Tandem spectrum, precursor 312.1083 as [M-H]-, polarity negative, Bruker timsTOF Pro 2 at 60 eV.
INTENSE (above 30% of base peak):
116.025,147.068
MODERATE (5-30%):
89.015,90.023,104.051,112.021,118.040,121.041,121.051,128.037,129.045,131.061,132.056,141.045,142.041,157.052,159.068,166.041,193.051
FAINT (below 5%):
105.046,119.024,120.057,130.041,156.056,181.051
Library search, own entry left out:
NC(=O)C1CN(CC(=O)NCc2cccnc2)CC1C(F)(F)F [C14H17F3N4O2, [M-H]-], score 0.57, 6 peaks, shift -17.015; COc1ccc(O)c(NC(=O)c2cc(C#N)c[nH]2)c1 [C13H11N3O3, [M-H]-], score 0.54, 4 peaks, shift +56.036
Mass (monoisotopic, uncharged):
313.1150
Which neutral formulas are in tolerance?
C9H20ClN5O5 (+0.9 ppm), C13H14F3N5O (+1.7 ppm), C11H20FNO8 (-5.5 ppm), C10H23N3O4S2 (+8.2 ppm); 37 CHNOPSFCl formulas within 10 ppm
What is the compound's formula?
C13H14F3N5O
Key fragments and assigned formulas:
147.068 C7H7N4-, 131.061 C8H7N2-, 129.045 C8H5N2-, 116.025 C6H2N3-, 112.021 C5H3FNO-
What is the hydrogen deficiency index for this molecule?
8
Substructure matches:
amide; nitrile; pyrrolidine; trifluoromethyl
Deduced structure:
Cc1nnc(N2CC(C(N)=O)C(C(F)(F)F)C2)c(C#N)c1C
